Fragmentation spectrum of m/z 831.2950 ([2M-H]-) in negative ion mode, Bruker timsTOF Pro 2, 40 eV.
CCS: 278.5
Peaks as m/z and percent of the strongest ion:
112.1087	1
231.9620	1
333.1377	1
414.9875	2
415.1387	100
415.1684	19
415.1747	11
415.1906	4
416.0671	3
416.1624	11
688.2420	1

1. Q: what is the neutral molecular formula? C20H24N4O4S
